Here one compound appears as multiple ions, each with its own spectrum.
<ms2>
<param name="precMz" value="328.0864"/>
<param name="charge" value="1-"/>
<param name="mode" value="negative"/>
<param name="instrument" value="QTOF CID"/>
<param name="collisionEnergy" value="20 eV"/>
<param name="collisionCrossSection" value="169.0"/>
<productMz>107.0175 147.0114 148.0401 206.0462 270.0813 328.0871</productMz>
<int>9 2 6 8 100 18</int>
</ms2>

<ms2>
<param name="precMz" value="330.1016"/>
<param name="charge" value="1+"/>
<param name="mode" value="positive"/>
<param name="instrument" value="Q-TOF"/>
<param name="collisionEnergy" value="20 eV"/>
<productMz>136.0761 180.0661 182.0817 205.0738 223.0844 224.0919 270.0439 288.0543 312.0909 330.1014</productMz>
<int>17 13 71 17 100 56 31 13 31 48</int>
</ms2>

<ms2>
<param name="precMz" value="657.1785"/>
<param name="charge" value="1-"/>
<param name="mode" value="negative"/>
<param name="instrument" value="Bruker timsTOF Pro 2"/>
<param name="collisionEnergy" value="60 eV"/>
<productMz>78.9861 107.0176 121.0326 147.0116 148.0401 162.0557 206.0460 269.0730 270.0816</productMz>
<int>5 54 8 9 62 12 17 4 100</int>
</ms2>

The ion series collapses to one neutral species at 329.0937 from 328.0864 as [M-H]-; 329.0943 from 330.1016 as [M+H]+; 329.0929 from 657.1785 as [2M-H]-.
Give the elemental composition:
C14H19NO6S
Major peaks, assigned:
from the [M+H]+ precursor, 312.0909 C14H18NO5S+; 270.0439 C11H12NO5S+; 224.0919 C11H14NO4+; 223.0844 C11H13NO4+; 182.0817 C9H12NO3+
Name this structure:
2-{3-methyl-4-[2-(propane-2-sulfonyl)acetamido]phenoxy}acetic acid
Suggested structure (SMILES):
Cc1cc(OCC(=O)O)ccc1NC(=O)CS(=O)(=O)C(C)C
